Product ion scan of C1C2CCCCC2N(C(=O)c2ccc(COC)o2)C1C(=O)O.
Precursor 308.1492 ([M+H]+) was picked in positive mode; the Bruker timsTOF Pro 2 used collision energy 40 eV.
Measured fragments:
moz = [139.0397,111.0450,124.1127,81.0345,97.0293,124.0403,81.0707,83.0504,107.0863,232.1339,79.0553];
rel = [100.0,54.6,25.2,10.6,7.6,5.8,3.9,3.4,2.4,2.4,2.3];
CCS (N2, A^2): 169.6
